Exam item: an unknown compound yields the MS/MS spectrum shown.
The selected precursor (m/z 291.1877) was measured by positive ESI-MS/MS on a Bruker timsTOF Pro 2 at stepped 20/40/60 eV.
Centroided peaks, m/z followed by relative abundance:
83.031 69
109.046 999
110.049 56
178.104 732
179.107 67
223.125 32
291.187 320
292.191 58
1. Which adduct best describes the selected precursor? [M+H]+
2. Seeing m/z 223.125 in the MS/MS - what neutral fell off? C5H8
3. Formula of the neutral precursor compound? C17H23FN2O
4. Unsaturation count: 7
5. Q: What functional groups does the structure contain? amide; tertiary amine; benzene ring; pyrrolidine; aryl fluoride
6. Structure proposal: C1CCC(C(=O)NC(C)C2CC2)N1Cc1ccc(F)cc1
